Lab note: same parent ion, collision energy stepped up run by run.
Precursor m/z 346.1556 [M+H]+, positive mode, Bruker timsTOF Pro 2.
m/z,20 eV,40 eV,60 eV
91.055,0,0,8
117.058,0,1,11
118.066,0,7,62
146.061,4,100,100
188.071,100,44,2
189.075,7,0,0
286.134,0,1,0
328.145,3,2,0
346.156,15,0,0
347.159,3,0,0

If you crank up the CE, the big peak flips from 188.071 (C11H10NO2+) to 146.061 (C9H8NO+).
Determine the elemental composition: C21H19N3O2. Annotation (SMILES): CC(=O)N1CCc2cc(C(=O)Nc3cccc4ccc(C)nc34)ccc21. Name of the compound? 1-acetyl-N-(2-methylquinolin-8-yl)-2,3-dihydro-1H-indole-5-carboxamide.
